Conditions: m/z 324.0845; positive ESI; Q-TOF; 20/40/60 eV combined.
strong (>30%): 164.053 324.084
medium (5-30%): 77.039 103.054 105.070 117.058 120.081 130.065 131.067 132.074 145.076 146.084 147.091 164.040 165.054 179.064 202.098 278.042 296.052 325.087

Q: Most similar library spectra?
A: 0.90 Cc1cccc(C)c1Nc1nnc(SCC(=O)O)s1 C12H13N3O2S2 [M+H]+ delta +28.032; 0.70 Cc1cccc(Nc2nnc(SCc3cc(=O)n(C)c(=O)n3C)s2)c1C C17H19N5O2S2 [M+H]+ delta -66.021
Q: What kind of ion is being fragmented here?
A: [M+H]+
Q: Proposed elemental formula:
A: C14H17N3O2S2
Q: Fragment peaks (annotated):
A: 296.052 C12H14N3O2S2+, 278.042 C12H12N3OS2+, 120.081 C8H10N+, 105.070 C8H9+, 77.039 C6H5+
Q: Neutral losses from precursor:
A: C2H4 (ethylene) to 296.052; C2H6O (ethanol) to 278.042
Q: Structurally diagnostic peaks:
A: 77.039 = phenyl
Q: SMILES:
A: CCOC(=O)CSc1nnc(Nc2cccc(C)c2C)s1
